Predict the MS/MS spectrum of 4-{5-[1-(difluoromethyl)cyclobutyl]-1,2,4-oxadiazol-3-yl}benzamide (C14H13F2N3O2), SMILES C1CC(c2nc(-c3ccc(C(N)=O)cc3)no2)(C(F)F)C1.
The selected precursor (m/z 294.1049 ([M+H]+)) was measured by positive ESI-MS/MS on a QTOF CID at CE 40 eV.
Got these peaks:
77.0210 7 C3H3F2+
85.0458 15 C5H6F+
104.0503 3
105.0157 53
105.0522 8 C5H7F2+
145.0402 2
146.0245 17
173.0518 3 C7H7F2N2O+
201.0472 3
221.0525 3 C11H7F2N2O+
223.0684 44 C11H9F2N2O+
248.0658 3 C12H8F2N3O+
249.0483 100 C12H7F2N2O2+
251.0998 11 C13H13F2N2O+
266.0741 17 C12H10F2N3O2+
277.0793 32 C14H11F2N2O2+
CCS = 176.4
